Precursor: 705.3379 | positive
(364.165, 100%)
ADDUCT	[2M+Na]+
FORMULA	C19H23N3O3
INSTRUMENT	Bruker timsTOF Pro 2
COLLISION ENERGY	20 eV
CCS	267.8
